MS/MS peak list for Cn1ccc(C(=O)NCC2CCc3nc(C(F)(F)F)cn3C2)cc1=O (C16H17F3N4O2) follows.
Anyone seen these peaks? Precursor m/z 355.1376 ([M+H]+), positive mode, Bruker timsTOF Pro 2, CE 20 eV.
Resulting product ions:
Strong:
315.1257, 335.1320
Medium:
355.1382
CCS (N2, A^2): 179.2
